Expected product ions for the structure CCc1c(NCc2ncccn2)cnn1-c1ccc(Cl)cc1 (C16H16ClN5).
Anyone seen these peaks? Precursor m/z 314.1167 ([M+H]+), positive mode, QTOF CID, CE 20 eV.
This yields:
>30%	221.072 [C11H12ClN3+] 314.117 [C16H17ClN5+]
5-30%	166.043 187.099 [C10H11N4+] 188.106 205.053 [C11H10ClN2+] 220.064 [C11H11ClN3+] 234.080 [C12H13ClN3+] 285.090 297.091 [C16H14ClN4+]
<5%	110.072 [C5H8N3+] 158.072 [C9H8N3+] 159.093 160.089 217.053 [C12H10ClN2+] 280.063
